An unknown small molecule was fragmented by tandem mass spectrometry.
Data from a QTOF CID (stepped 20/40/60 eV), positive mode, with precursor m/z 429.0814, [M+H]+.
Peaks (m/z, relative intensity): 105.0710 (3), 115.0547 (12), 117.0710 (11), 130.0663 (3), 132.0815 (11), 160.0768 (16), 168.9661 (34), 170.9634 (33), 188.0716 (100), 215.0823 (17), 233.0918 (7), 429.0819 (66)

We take [M+H]+, so the intact neutral weighs 429.0814 - 1.0073 = 428.0741 Da.
Allowing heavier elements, C21H21BrN2O3 fits at +1.3 ppm (RDBE 12).
Fragment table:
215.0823 C12H11N2O2+, loss of C9H11BrO
188.0716 C11H10NO2+, loss of C10H12BrNO
168.9661 C7H6Br+, loss of C14H16N2O3
160.0768 C10H10NO+, loss of C11H12BrNO2
115.0547 C9H7+, loss of C12H15BrN2O3
Fragment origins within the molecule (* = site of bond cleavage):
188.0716 *c1[nH]c2c(OC)cccc2c(=O)c1C
168.9661 *Cc1ccccc1Br
160.0768 *C(=O)NC(C)Cc1ccccc1*
115.0547 *c1ccccc1CC(*)C
Final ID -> COc1cccc2c(=O)c(C)c(C(=O)NC(C)Cc3ccccc3Br)[nH]c12 | C21H21BrN2O3
